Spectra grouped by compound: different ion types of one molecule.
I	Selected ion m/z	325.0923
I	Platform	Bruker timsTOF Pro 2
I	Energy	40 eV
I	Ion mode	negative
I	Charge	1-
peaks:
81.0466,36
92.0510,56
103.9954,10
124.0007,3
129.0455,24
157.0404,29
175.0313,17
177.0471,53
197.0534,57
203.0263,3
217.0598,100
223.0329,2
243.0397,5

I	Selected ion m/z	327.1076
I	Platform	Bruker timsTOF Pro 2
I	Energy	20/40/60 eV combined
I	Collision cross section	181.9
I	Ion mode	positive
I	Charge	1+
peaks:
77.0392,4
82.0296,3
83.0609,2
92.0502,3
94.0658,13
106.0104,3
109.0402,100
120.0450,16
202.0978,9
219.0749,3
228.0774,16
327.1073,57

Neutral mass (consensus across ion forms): 326.0996 from 325.0923 as [M-H]-; 326.1003 from 327.1076 as [M+H]+
Question: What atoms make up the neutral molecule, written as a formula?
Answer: C14H13F3N4O2
Question: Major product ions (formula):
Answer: from the [M-H]- precursor, 217.0598 C9H8F3N2O-, 197.0534 C9H7F2N2O-, 177.0471 C9H6FN2O-, 157.0404 C9H5N2O-, 92.0510 C6H6N-
Question: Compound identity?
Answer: 5-methyl-N-{4-[(2,2,2-trifluoroethyl)carbamoyl]phenyl}-1H-pyrazole-4-carboxamide
Question: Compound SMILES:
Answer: O=C(Nc1ccc(C(=O)NCC(F)(F)F)cc1)c1cn[nH]c1C
